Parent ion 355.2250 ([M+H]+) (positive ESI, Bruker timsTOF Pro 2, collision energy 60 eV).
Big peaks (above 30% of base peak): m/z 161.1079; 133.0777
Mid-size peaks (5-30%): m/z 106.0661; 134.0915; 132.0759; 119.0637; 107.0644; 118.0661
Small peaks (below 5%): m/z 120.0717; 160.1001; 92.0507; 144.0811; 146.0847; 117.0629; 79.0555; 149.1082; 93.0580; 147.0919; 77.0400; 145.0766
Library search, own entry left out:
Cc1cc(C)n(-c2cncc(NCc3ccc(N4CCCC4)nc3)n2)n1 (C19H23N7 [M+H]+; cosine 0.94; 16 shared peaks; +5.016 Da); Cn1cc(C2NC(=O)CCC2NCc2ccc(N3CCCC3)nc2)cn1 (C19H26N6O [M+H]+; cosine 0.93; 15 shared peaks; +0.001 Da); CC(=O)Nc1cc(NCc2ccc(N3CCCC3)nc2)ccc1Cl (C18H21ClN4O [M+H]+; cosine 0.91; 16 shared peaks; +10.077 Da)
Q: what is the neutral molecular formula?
C19H26N6O
2D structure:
C(N)(=O)c1cnn2c1CC(CNCc1ccc(N3CCCC3)nc1)CC2
